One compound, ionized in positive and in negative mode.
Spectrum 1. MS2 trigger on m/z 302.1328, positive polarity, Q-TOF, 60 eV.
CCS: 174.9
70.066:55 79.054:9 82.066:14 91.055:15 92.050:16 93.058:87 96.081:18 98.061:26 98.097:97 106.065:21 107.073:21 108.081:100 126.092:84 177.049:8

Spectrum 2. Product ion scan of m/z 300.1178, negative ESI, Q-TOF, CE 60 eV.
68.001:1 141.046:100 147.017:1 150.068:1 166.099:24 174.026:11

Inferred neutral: 301.1255 from 302.1328 as [M+H]+, 301.1251 from 300.1178 as [M-H]-
1. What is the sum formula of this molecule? C16H19N3OS
2. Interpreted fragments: from the [M-H]- precursor, 174.026 C9H6N2S-
3. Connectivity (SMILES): c1(-c2cnc(NC(=O)C3CCN(C)CC3)s2)ccccc1
